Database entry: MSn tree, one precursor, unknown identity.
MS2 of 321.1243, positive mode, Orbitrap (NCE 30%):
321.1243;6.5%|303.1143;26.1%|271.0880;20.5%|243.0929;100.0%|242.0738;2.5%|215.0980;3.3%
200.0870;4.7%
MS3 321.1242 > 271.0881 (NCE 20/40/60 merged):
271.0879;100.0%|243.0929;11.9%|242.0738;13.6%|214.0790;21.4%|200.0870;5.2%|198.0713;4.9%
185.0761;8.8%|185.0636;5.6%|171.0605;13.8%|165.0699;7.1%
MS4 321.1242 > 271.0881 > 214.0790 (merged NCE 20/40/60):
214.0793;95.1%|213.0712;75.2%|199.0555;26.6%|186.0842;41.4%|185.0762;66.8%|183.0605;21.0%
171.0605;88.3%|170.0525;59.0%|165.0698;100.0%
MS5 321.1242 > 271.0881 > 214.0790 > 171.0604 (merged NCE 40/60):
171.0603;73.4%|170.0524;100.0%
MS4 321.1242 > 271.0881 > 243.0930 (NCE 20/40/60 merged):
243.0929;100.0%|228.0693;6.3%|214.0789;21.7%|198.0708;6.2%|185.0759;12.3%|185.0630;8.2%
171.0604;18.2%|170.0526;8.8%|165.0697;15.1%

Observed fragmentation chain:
C16H18FN2O4+ -(CH6O2)-> C15H12FN2O2+ -(CO)-> C14H12FN2O+
Selected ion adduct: [M+H]+. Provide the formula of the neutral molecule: C16H17FN2O4. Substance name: methyl 4-(3-fluorophenyl)-3,6-dihydroxy-6-methyl-4,5,6,7-tetrahydro-1H-indazole-5-carboxylate. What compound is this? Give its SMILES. COC(=O)C1C(c2cccc(F)c2)c2c([nH][nH]c2=O)CC1(C)O.
